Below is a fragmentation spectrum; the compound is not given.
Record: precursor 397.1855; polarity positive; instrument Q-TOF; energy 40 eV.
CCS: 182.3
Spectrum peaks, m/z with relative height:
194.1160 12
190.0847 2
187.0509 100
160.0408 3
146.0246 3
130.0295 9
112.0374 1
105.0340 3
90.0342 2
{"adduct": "[M+H]+", "formula": "C19H23F3N4O2", "smiles": "Cc1nnc(-c2ccccc2C(=O)NCCC2CCN(CC(F)(F)F)CC2)o1"}
